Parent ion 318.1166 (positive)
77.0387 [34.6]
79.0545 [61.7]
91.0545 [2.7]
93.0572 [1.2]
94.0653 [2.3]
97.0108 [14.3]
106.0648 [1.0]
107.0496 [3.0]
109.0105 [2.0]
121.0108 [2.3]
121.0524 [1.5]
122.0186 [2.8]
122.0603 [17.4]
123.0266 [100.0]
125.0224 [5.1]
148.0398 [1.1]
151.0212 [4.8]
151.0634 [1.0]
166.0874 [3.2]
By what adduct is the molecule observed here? [M+H]+. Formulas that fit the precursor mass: C8H21FN5O3PS (+2.0 ppm), C11H18F3NO6 (+2.2 ppm), C17H19NO3S (+2.4 ppm), C11H22Cl2FN3O2 (+6.3 ppm), C11H19ClF3N3O2 (-7.8 ppm); 50 CHNOPSFCl formulas within 10 ppm. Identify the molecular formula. C17H19NO3S. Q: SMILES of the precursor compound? COc1cc(C)c(NC(=O)c2sccc2C2CC2)cc1OC. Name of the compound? 3-cyclopropyl-N-(4,5-dimethoxy-2-methylphenyl)thiophene-2-carboxamide. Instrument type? Bruker timsTOF Pro 2. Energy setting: 60 eV. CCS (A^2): 173.5.
